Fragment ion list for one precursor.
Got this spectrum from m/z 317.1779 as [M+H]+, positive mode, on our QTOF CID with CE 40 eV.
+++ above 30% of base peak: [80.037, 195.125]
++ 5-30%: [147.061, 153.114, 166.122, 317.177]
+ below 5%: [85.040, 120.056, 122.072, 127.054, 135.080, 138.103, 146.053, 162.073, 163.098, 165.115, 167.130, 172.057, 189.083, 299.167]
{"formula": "C17H21FN4O", "smiles": "CCc1nnc(N2CC(O)CC2c2cccc(F)c2)nc1CC", "name": "1-(5,6-diethyl-1,2,4-triazin-3-yl)-5-(3-fluorophenyl)pyrrolidin-3-ol"}
